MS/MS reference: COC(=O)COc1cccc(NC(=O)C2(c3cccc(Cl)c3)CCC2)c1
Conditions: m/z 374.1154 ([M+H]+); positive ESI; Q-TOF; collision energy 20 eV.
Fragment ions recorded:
374.1157 = 999 / 314.0942 = 204 / 182.0816 = 79 / 165.0472 = 495 / 151.0314 = 71 / 122.0604 = 136
Ion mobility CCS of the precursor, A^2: 189.4
